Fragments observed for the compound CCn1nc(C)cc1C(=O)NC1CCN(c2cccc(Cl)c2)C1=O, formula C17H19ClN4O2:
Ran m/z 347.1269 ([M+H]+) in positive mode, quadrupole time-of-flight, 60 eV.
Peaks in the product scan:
109.0399:999[C5H5N2O+] 140.0267:85[C7H7ClN+] 130.0656:65[C9H8N+] 138.0112:48[C7H5ClN+] 131.0727:43[C9H9N+] 110.9998:42[C6H4Cl+] 137.0715:41[C7H9N2O+]
